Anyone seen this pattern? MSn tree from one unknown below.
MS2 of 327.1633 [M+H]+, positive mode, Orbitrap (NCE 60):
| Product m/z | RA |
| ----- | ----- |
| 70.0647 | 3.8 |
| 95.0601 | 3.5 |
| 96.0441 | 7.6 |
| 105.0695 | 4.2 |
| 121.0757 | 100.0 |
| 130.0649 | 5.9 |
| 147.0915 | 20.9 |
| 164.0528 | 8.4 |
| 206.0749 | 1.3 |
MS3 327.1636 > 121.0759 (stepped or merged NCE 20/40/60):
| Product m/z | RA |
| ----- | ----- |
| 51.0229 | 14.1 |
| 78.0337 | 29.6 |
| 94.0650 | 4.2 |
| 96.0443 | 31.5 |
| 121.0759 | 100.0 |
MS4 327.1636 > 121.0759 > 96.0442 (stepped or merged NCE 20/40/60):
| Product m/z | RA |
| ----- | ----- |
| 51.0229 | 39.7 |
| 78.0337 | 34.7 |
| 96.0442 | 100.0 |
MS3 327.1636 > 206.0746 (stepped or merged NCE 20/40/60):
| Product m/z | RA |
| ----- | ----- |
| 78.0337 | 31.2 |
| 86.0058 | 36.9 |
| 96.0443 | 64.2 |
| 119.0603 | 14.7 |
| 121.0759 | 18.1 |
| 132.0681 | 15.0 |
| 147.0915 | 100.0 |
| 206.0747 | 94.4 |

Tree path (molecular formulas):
C18H23N4S+ -(C11H14N2S)-> C7H9N2+
C18H23N4S+ -(C8H11N)-> C10H12N3S+
Formula	C18H22N4S
Smiles	Cc1ccc(NC(=S)N2CCN(c3ccccn3)CC2)c(C)c1
